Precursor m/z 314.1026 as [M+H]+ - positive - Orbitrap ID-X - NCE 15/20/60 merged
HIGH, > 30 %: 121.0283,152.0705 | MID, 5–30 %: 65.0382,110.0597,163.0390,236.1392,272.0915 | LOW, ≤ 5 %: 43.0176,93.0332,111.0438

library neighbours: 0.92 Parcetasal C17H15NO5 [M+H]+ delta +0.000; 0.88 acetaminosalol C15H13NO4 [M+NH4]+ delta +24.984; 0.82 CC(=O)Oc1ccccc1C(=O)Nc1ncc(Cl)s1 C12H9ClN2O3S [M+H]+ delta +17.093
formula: C17H15NO5
class: Depsides and depsidones
smiles: c1(OC(=O)c2ccccc2OC(C)=O)ccc(NC(C)=O)cc1
name: Benorilate
